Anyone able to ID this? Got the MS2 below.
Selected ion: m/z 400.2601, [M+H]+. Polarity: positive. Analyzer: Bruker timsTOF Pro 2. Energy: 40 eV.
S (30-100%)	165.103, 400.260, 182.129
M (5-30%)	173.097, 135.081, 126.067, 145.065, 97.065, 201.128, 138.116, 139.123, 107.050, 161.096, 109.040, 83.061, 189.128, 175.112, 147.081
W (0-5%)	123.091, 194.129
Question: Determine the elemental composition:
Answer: C23H33N3O3
Question: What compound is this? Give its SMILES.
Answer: CCOc1ccc(C2(CNC(=O)c3cc(C(C)(C)C)nn3C)CCOCC2)cc1
